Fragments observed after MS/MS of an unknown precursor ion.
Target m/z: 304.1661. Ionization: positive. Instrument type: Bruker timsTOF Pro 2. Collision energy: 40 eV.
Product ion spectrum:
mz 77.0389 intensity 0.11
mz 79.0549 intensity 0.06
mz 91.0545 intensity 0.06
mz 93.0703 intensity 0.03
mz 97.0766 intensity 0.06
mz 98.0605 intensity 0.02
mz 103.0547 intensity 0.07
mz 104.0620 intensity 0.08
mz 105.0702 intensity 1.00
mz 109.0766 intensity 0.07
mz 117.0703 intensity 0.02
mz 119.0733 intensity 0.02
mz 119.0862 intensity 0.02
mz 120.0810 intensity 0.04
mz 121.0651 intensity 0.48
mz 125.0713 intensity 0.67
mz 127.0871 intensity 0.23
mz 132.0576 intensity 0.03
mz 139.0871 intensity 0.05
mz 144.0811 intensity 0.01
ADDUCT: [M+H]+
FORMULA: C16H21N3O3
SMILES: OCc1cccc(CNC(=O)COc2c(C)nn(C)c2C)c1
NAME: N-{[3-(hydroxymethyl)phenyl]methyl}-2-[(1,3,5-trimethyl-1H-pyrazol-4-yl)oxy]acetamide
